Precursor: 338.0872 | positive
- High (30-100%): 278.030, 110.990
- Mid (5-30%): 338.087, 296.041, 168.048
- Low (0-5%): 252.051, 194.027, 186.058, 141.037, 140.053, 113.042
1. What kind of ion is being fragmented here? [M+H]+
2. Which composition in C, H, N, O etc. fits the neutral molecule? C16H19NO3S2
3. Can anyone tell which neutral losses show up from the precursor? C3H6 (propene) to 296.041
4. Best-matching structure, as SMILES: CCc1c(C)sc(NC(=O)c2cccs2)c1C(=O)OC(C)C
5. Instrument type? Orbitrap ID-X
6. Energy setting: stepped or merged NCE 20/30/60
